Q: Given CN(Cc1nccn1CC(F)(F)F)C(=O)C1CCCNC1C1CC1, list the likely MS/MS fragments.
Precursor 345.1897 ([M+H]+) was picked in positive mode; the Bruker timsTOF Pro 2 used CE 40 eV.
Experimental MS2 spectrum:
S, > 30 %: 151.049; 152.108; 163.049
M, 5–30 %: 82.066; 124.113; 194.091; 276.133
W, ≤ 5 %: 81.071
Ion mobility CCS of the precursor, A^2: 176.8
